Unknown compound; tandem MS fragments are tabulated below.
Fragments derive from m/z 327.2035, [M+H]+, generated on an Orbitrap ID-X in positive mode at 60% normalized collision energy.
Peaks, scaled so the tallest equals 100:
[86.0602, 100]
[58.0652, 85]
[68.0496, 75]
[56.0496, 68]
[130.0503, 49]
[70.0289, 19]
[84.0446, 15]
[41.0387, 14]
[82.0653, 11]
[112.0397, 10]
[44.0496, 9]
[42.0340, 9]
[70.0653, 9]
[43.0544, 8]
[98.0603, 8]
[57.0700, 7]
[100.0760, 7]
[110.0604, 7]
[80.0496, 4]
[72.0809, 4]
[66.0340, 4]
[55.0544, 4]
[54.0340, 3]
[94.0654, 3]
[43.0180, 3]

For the [M+H]+ case the neutral comes to 327.2035 - 1.0073 = 326.1962 Da.
9 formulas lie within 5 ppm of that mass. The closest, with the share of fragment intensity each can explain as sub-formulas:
C12H27FN4O5 -1.0 ppm, 61%
C15H26N4O4 +2.5 ppm, 100%
C13H28F2N4OS +3.2 ppm, 95%
Since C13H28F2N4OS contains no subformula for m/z 112.0397, and C15H26N4O4 yields C5H6NO2+, the latter is preferred.
In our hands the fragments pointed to C15H26N4O4: +2.5 ppm, RDBE 5.
Explained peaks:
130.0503 C5H8NO3+, loss of C10H19N3O
86.0602 C4H8NO+, loss of C11H19N3O3
84.0446 C4H6NO+, loss of C11H21N3O3
82.0653 C5H8N+, loss of C10H19N3O4
70.0289 C3H4NO+, loss of C12H23N3O3
68.0496 C4H6N+, loss of C11H21N3O4
58.0652 C3H8N+, loss of C12H19N3O4
56.0496 C3H6N+, loss of C12H21N3O4
41.0387 C3H5+, loss of C12H22N4O4
Substructures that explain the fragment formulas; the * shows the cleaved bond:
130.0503 *OC(=O)N1CCOC(*)C1
86.0602 *C1CN(*)CCO1
84.0446 *C1CN(*)CCO1
The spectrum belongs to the C15H26N4O4 compound CC(C)CC(C)OC(=O)N1CCOC(Cn2cc(CO)nn2)C1.
